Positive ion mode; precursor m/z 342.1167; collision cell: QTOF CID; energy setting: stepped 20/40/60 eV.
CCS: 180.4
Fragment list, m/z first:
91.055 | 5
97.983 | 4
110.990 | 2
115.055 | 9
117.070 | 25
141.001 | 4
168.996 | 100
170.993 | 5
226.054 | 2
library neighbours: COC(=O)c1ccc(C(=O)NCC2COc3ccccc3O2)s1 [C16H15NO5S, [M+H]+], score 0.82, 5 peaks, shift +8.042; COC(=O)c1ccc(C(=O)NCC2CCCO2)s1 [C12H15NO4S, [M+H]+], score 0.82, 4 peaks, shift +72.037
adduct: [M+H]+
neutral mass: 341.1086
formula: C19H19NO3S
precursor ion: C19H20NO3S+
fragments: 168.996 C7H5O3S+, 141.001 C6H5O2S+, 117.070 C9H9+, 115.055 C9H7+, 97.983 C4H2OS+, 91.055 C7H7+
groups: ester, amide, methoxy, benzene ring, thiophene
smiles: COC(=O)c1ccc(C(=O)N(C2CC2)C2Cc3ccccc3C2)s1
